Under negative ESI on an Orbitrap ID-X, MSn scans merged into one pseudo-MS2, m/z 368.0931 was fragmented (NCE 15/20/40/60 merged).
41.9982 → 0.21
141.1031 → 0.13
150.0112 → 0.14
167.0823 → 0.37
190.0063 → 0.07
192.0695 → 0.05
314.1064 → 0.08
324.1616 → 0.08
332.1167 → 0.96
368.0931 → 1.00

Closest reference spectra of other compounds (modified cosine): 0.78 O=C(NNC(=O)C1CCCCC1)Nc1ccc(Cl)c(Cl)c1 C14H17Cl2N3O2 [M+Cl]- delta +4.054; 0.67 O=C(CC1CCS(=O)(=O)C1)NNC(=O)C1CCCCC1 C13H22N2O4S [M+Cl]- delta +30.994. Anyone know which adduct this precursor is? [M+Cl]-. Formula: C17H20ClN3O2. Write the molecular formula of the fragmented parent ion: C17H20Cl2N3O2-. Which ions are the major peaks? 332.1167 C17H19ClN3O2-; 167.0823 C8H11N2O2-; 150.0112 C8H5ClN-; 141.1031 C7H13N2O-; 41.9982 CNO-. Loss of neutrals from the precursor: ClH (hydrogen chloride) to 332.1167. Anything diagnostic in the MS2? 41.9982 = cyanate. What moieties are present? amide; benzene ring; indole; aryl chloride. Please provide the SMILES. c1cc2ccn(CC(=O)NC3(C(N)=O)CCCCC3)c2cc1Cl. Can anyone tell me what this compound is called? 1-[2-(6-chloro-1H-indol-1-yl)acetamido]cyclohexane-1-carboxamide.
